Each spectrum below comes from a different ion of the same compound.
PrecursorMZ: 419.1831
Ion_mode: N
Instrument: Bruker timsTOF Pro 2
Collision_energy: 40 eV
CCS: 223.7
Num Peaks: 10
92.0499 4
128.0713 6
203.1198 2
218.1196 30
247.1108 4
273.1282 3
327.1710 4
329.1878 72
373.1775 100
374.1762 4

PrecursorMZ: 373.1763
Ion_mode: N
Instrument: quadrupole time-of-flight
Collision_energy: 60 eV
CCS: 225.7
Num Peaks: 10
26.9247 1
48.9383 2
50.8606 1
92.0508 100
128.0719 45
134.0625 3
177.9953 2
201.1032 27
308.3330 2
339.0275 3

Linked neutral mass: 374.1849 from 419.1831 as [M+HCOO]-, 374.1836 from 373.1763 as [M-H]-
Question: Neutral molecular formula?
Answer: C20H26N2O5
Question: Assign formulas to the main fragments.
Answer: from the [M-H]- precursor, 201.1032 C12H13N2O-; 128.0719 C6H10NO2-; 92.0508 C6H6N-
Question: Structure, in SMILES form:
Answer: CC1CC(C(=O)Nc2ccc(C(=O)N3CCC(C(=O)O)CC3)cc2)CCO1
Question: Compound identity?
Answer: 1-[4-(2-methyloxane-4-amido)benzoyl]piperidine-4-carboxylic acid
